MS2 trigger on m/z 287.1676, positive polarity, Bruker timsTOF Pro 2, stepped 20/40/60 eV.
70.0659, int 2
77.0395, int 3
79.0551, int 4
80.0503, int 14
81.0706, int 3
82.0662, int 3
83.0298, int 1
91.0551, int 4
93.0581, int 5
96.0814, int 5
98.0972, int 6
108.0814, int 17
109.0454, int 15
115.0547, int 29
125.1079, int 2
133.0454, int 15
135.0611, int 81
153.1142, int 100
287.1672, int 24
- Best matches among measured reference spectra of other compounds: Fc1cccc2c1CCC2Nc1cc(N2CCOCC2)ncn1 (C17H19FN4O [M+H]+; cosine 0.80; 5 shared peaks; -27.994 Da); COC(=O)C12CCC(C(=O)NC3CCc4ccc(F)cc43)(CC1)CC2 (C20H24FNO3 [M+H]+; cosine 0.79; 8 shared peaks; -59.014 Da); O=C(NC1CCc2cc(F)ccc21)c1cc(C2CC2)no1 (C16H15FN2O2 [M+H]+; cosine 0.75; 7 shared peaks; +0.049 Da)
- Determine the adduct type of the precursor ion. [M+H]+
- Monoisotopic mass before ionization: 286.1594
- Possible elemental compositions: C13H20F2N4O (-0.7 ppm), C16H19FN4 (+3.3 ppm), C12H24F2O5 (+4.0 ppm), C11H25F2N2O2P (-6.5 ppm), C11H22N6OS (+9.6 ppm); 13 CHNOPSFCl formulas within 10 ppm
- MolecularFormula: C16H19FN4
- Determine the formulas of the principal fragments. 153.1142 C7H13N4+, 135.0611 C9H8F+, 133.0454 C9H6F+, 115.0547 C9H7+, 109.0454 C7H6F+
- Propose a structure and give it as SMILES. C1CCNCC1c1cn(C2CCc3c(F)cccc32)nn1
